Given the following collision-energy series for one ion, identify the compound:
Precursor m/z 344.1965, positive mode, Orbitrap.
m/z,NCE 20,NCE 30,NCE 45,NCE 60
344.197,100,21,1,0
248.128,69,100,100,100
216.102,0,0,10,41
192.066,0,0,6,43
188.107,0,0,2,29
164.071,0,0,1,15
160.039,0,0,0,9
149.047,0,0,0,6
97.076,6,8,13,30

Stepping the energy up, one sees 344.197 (C19H26N3O3+) lose its lead to 248.128 (C14H18NO3+).
1. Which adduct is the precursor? [M+H]+
2. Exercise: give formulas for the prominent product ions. 248.128 C14H18NO3+, 216.102 C13H14NO2+, 192.066 C10H10NO3+, 188.107 C12H14NO+, 164.071 C9H10NO2+, 97.076 C5H9N2+
3. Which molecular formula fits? C19H25N3O3
4. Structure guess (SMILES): COC(=O)C1=C(C)NC2=C(C(=O)CC(C)(C)C2)C1c1cnn(C)c1C
